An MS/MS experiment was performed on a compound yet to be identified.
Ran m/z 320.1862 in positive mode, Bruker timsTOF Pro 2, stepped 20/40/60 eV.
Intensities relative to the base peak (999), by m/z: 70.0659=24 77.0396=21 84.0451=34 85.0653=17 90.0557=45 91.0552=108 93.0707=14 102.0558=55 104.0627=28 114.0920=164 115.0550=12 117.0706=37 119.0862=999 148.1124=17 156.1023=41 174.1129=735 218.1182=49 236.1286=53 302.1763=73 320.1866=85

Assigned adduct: [M+H]+. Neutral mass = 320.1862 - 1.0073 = 319.1789 Da.
10 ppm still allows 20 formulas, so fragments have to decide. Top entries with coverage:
C11H25N7O2S -0.4 ppm, 98%
C18H25NO4 +1.8 ppm, 100%
C12H26N5O3P +5.0 ppm, 98%
C18H25NO4 (+1.8 ppm, RDBE 7) gives the best fit to the product ions.
Consistent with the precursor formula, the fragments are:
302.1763 C18H24NO3+, loss of water (H2O)
236.1286 C13H18NO3+, loss of C5H8O
218.1182 C13H16NO2+, loss of C5H10O2
174.1129 C8H16NO3+, loss of C10H10O
119.0862 C9H11+, loss of C9H15NO4
114.0920 C6H12NO+, loss of C12H14O3
102.0558 C4H8NO2+, loss of C14H18O2
91.0552 C7H7+, loss of C11H19NO4; benzyl/tropylium
90.0557 C3H8NO2+, loss of C15H18O2
Suggested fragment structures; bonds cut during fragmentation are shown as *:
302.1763 *C(=O)CCN(C(=O)Cc1cc(C)ccc1C)C1CCOCC1
236.1286 *N(CCC(=O)O)C(=O)Cc1cc(C)ccc1C
218.1182 *C(=O)CCN(*)C(=O)Cc1cc(C)ccc1C
174.1129 *N(CCC(=O)O)C1CCOCC1
The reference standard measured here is 3-[2-(2,5-dimethylphenyl)-N-(oxan-4-yl)acetamido]propanoic acid, C18H25NO4, Cc1ccc(C)c(CC(=O)N(CCC(=O)O)C2CCOCC2)c1.
